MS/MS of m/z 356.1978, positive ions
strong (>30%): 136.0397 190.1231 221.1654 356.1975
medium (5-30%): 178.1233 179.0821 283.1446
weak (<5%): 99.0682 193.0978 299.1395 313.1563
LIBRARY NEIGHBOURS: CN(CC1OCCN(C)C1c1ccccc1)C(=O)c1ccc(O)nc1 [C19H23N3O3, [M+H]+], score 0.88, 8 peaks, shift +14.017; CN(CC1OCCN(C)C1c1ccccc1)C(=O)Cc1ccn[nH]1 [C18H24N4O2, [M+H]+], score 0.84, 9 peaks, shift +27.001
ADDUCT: [M+H]+
NEUTRAL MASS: 355.1896
FORMULA: C20H25N3O3
SMILES: Cc1cc(=O)[nH]cc1C(=O)N(C)CC1OCCN(C)C1c1ccccc1
INSTRUMENT: Bruker timsTOF Pro 2
COLLISION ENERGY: 20 eV
CCS: 189.2
